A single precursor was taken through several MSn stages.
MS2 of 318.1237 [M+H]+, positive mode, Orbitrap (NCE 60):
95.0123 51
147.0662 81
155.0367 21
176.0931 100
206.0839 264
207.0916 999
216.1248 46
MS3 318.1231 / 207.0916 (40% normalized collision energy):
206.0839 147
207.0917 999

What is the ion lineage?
C19H16N3O2+, minus C5H5NO2 gives C14H11N2+
1. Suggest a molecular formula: C19H15N3O2
2. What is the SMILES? c12ccccc1nc(C(NC(=O)c1ccco1)c1ccccc1)[nH]2
